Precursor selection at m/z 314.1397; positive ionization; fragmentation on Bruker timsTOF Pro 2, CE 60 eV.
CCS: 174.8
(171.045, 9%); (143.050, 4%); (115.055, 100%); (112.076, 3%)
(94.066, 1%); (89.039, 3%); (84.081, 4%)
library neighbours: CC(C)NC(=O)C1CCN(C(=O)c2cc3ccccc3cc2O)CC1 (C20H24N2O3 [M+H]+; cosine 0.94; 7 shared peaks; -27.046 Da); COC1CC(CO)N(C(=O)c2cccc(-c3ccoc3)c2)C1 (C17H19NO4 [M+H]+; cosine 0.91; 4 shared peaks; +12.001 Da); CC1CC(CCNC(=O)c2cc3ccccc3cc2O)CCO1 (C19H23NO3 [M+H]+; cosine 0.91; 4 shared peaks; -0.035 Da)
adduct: [M+H]+
neutral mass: 313.1314
formula: C18H19NO4
precursor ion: C18H20NO4+
diagnostic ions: 84.081 = tetrahydropyridinium (piperidine type)
groups: ester; amide; phenol; methoxy; benzene ring; piperidine
smiles: C1(C(=O)OC)CCN(C(=O)c2cc3ccccc3cc2O)CC1
